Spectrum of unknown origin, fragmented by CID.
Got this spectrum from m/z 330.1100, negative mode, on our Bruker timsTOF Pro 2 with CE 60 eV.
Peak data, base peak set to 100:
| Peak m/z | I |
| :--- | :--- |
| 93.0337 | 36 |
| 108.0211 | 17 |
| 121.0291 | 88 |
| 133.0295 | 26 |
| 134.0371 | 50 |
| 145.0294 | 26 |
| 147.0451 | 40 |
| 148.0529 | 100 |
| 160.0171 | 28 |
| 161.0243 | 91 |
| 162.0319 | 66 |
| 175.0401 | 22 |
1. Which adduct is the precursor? [M-H]-
2. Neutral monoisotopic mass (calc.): 331.1168
3. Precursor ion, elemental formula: C16H16N3O5-
4. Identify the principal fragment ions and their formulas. 162.0319 C7H4N3O2-, 148.0529 C7H6N3O-, 147.0451 C9H7O2-, 134.0371 C6H4N3O-, 121.0291 C7H5O2-
5. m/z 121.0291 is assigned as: C7H5O2-
6. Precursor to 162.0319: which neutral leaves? C9H12O3
7. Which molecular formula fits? C16H17N3O5
8. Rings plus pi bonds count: 10
9. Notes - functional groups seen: carboxylic acid, amide, methoxy, benzene ring, pyrazole
10. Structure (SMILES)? COc1ccc2c(c1)CC(C(=O)Nc1cnn(CC(=O)O)c1)CO2
